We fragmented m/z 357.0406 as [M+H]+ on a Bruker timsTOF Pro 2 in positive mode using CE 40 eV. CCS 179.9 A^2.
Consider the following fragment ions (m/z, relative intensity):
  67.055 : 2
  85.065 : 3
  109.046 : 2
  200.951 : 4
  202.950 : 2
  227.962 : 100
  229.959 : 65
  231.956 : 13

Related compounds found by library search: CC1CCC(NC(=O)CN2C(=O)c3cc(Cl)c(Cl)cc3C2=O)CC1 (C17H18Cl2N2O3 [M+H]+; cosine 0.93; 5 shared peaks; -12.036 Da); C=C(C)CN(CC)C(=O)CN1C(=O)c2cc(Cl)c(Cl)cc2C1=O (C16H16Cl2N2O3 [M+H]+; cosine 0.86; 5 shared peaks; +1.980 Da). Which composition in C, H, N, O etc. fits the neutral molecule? C15H14Cl2N2O4. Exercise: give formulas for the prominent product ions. 227.962 C9H4Cl2NO2+, 200.951 C8H3Cl2O2+, 85.065 C5H9O+. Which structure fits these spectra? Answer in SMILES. O=C(CN1C(=O)c2cc(Cl)c(Cl)cc2C1=O)NCC1CCOC1. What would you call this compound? 2-(5,6-dichloro-1,3-dioxo-2,3-dihydro-1H-isoindol-2-yl)-N-[(oxolan-3-yl)methyl]acetamide.
